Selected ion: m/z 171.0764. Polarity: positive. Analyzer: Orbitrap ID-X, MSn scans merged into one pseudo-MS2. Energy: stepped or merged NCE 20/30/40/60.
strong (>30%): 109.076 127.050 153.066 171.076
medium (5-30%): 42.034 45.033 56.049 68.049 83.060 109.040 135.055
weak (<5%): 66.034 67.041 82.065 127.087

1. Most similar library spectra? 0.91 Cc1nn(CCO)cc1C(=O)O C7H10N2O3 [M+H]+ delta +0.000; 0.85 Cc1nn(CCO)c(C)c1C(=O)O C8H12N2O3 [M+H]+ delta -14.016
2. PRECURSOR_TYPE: [M+H]+
3. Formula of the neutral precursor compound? C7H10N2O3
4. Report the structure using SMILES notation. Cc1c(C(=O)O)cnn1CCO
